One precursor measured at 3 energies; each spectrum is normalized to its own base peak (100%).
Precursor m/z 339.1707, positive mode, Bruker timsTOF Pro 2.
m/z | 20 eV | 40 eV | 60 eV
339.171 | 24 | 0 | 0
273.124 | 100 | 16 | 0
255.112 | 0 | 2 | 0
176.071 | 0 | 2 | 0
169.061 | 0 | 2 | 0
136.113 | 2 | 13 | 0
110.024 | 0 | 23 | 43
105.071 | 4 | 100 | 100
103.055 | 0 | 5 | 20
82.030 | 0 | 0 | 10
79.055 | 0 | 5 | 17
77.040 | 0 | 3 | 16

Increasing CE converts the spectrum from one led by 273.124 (C15H17N2O3+) to one led by 105.071 (C8H9+).
1. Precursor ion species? [M+H]+
2. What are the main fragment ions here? 273.124 C15H17N2O3+; 136.113 C9H14N+; 110.024 C5H4NO2+; 105.071 C8H9+; 103.055 C8H7+; 82.030 C4H4NO+; 79.055 C6H7+; 77.040 C6H5+
3. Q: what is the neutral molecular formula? C20H22N2O3
4. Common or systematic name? 2-{3,5-dioxo-4-azatricyclo[5.2.1.0,2,6]dec-8-en-4-yl}-N-methyl-N-(2-phenylethyl)acetamide
5. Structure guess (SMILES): CN(CCc1ccccc1)C(=O)CN1C(=O)C2C3C=CC(C3)C2C1=O
